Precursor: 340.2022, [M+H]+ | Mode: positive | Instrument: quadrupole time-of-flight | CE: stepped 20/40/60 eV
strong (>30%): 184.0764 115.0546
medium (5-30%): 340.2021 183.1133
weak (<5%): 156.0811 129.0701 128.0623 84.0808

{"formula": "C20H25N3O2", "smiles": "CCNC(=O)C1CCCN(C(=O)c2ccc(-c3ccccc3)n2C)C1"}
